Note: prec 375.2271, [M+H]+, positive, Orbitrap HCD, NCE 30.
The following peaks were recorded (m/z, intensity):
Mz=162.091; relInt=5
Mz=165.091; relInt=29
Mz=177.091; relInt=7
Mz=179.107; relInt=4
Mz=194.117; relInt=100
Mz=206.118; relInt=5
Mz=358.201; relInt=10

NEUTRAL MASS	374.2206
PRECURSOR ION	C21H31N2O4+
FRAGMENTS	358.201 C21H28NO4+; 194.117 C11H16NO2+; 165.091 C10H13O2+
NEUTRAL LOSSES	H3N (ammonia) to 358.201
FORMULA	C21H30N2O4
RDBE	8
GROUPS	methoxy; primary amine; benzene ring
SMILES	COc1cc(CCN)c(Cc2cc(OC)c(OC)cc2CCN)cc1OC
